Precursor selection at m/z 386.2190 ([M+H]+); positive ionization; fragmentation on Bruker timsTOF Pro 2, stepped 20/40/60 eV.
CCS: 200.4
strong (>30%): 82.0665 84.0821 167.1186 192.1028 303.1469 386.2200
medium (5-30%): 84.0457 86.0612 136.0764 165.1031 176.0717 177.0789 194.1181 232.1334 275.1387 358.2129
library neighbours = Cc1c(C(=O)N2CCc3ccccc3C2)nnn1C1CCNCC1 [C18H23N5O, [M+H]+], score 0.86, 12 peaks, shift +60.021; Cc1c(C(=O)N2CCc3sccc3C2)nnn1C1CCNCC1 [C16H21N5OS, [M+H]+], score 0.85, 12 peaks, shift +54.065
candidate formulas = C20H27N5O3 (+0.9 ppm), C10H25F6N9 (-5.2 ppm), C18H26F3N5O (+7.2 ppm); 50 CHNOPSFCl formulas within 10 ppm
formula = C20H27N5O3
diagnostic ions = 84.0821 = tetrahydropyridinium (piperidine type)
groups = amide, methoxy, secondary amine, benzene ring, piperidine
smiles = COc1cc2c(cc1OC)CN(C(=O)c1nnn(C3CCNCC3)c1C)CC2
